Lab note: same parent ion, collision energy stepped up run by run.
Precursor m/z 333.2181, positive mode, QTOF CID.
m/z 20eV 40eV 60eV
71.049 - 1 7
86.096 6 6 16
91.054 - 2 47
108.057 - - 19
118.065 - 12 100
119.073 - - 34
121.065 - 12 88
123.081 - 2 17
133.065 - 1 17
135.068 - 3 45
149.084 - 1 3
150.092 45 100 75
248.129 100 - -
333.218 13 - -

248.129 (C14H18NO3+) dominates at low energy and 118.065 (C8H8N+) at high energy.
ADDUCT	[M+H]+
FRAGMENTS	248.129 C14H18NO3+, 150.092 C9H12NO+, 135.068 C8H9NO+, 133.065 C9H9O+, 123.081 C8H11O+, 121.065 C8H9O+, 119.073 C8H9N+, 118.065 C8H8N+
FORMULA	C19H28N2O3
NAME	1-hydroxy-N-[2-(4-methoxyphenyl)-2-(piperidin-1-yl)ethyl]cyclobutane-1-carboxamide
SMILES	COc1ccc(C(CNC(=O)C2(O)CCC2)N2CCCCC2)cc1
